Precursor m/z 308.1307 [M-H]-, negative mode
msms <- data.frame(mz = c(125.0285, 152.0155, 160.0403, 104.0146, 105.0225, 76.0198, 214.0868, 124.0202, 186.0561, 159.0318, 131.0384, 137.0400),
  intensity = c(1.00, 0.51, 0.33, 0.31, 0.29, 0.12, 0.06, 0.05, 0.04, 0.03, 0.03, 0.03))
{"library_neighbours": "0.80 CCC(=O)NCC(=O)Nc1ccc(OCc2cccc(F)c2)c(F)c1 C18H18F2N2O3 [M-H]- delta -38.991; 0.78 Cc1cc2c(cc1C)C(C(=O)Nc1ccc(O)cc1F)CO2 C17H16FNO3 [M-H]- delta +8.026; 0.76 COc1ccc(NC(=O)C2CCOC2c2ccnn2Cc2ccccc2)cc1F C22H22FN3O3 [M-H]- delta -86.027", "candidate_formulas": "C16H20FNO4 (+1.1 ppm), C11H20F5NO3 (+5.3 ppm), C16H23NO3S (-6.1 ppm), C13H20N5O2P (+8.1 ppm), C14H19F4NO2 (+9.0 ppm); 31 CHNOPSFCl formulas within 10 ppm", "formula": "C16H20FNO4", "precursor_ion": "C16H19FNO4-", "fragments": "160.0403 C9H6NO2-; 152.0155 C7H3FNO2-; 125.0285 C6H4FNO-", "smiles": "C1C(C(=O)O)CCCC1C(=O)Nc1ccc(OCC)cc1F", "instrument": "Bruker timsTOF Pro 2", "collision_energy": "60 eV", "ccs": "178.1"}
